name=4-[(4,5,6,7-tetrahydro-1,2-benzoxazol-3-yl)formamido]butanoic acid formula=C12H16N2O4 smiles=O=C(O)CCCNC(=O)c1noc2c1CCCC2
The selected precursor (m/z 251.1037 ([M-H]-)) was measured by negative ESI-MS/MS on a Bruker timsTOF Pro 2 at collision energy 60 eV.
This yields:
66.0354 10
78.0350 16
94.0298 20
118.0309 2
120.0455 24
122.0613 100
Collision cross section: 162.8
